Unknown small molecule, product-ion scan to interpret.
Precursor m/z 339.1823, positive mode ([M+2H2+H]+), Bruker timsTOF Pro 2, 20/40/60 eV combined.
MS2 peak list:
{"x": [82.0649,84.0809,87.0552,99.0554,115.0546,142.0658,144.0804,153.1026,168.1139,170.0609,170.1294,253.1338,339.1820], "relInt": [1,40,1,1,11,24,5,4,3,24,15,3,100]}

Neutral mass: 334.1448
Formula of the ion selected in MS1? C18H28ClN2O2+
Give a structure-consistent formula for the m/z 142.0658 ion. C10H8N+
What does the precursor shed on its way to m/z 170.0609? C7H20ClNO
What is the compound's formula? C18H23ClN2O2
Anyone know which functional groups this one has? amide; benzene ring; pyrrolidine; aryl chloride
Structure, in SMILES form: CCCC(=O)N1CCCC1C(=O)NC1CC1c1ccccc1Cl
